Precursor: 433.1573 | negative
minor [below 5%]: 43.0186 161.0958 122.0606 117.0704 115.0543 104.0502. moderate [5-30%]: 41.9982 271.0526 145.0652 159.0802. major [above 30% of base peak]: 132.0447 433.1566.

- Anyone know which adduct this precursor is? [M-H]-
- Anyone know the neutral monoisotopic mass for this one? 434.1664
- Determine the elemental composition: C25H26N2O3S
- The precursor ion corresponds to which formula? C25H25N2O3S-
- Assign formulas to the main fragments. 145.0652 C10H9O-; 132.0447 C8H6NO-; 41.9982 CNO-
- How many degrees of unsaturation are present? 14
- Compound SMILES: O=C(Cc1ccc(NC(=O)C2(c3ccccc3)CCOCC2)cc1)NCc1cccs1
- Which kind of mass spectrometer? Orbitrap ID-X, MSn scans merged into one pseudo-MS2
- Energy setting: stepped or merged NCE 20/30/40/60
